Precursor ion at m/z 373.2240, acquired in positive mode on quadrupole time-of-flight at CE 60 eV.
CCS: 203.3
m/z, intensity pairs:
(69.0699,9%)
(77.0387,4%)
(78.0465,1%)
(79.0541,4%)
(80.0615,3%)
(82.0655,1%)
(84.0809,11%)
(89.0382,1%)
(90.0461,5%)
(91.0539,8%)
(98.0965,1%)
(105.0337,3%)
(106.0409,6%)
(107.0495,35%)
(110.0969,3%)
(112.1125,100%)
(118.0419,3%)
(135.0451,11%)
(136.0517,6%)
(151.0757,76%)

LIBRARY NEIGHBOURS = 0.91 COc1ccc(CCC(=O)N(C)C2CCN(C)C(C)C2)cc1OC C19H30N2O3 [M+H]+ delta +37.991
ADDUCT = [M+H]+
NEUTRAL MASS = 372.2161
FORMULA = C20H28N4O3
RDBE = 9
SMILES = COc1ccc(CNC(=O)c2cnn(CCN3CCCCC3)c2)cc1OC
